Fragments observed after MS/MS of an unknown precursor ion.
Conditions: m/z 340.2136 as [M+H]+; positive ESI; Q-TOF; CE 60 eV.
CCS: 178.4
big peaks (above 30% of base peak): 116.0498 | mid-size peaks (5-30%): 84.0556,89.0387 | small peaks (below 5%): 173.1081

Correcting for [M+H]+, the parent compound comes out at 340.2136 - 1.0073 = 339.2063 Da.
Of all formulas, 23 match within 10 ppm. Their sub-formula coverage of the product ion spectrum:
C19H25N5O +1.2 ppm, 100%
C16H26FN5O2 -2.2 ppm, 100%
C17H30N3O2P -3.7 ppm, 100%
Fragment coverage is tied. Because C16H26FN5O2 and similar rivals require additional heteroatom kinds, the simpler C19H25N5O is chosen (+1.2 ppm; RDBE 10).
Fragment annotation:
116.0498 C8H6N+, loss of C11H20N4O
89.0387 C7H5+, loss of C12H21N5O
84.0556 C3H6N3+, loss of C16H20N2O
Proposed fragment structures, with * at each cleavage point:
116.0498 *Cc1cccc(C#N)c1
89.0387 *Cc1cccc(*)c1
84.0556 *Nc1ccnn1*
Taken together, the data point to CCC(C)n1nccc1NC(=O)C(C)N(C)Cc1cccc(C#N)c1 (C19H25N5O).
